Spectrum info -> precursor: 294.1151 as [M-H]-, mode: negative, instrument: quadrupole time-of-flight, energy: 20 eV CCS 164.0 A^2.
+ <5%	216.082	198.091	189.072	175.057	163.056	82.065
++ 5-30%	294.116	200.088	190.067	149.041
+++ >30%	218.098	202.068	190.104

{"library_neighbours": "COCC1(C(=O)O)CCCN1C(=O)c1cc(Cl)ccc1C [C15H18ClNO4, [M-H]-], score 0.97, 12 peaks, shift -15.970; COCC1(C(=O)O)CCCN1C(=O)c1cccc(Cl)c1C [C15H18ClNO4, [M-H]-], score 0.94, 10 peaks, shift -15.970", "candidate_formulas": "C15H18FNO4 (+1.3 ppm), C10H19ClFN5O2 (+4.2 ppm), C18H17NO3 (+5.2 ppm), C8H21N7OS2 (-8.6 ppm); 27 CHNOPSFCl formulas within 10 ppm", "formula": "C15H18FNO4", "precursor_ion": "C15H17FNO4-", "smiles": "COCC1(C(=O)O)CCCN1C(=O)c1cc(F)ccc1C"}
